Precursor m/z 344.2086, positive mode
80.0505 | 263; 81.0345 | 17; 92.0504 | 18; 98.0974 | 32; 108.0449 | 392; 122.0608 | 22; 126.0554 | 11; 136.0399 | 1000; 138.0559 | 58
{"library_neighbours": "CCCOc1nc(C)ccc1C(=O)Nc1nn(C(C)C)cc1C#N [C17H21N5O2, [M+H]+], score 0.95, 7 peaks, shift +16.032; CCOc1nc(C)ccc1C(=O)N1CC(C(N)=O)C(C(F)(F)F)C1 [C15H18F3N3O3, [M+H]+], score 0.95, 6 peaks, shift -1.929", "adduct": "[M+H]+", "neutral_mass": "343.2008", "formula": "C18H25N5O2", "rdbe": "9", "smiles": "CCCOc1nc(C)ccc1C(=O)N1CCCC(Cn2ccnn2)C1", "instrument": "Bruker timsTOF Pro 2", "collision_energy": "60 eV", "ccs": "175.6"}
